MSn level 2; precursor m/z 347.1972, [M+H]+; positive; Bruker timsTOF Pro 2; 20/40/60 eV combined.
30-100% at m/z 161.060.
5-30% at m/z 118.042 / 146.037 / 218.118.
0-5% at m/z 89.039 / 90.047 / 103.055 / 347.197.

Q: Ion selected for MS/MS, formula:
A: C19H27N2O4+
Q: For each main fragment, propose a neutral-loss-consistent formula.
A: 218.118 C13H16NO2+; 161.060 C10H9O2+; 118.042 C8H6O+
Q: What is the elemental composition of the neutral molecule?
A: C19H26N2O4
Q: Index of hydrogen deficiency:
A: 8
Q: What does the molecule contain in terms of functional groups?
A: amide; alcohol; methoxy; secondary amine; benzene ring; piperidine; furan
Q: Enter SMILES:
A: COc1cccc2cc(CNC(C)(C)C(=O)N3CCC(O)CC3)oc12
Q: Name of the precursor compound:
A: 1-(4-hydroxypiperidin-1-yl)-2-{[(7-methoxy-1-benzofuran-2-yl)methyl]amino}-2-methylpropan-1-one
